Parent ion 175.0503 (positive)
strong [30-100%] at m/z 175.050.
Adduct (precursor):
[M+H]+
Which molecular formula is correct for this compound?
C9H6N2O2
Which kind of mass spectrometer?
Orbitrap ID-X
Which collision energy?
NCE 20
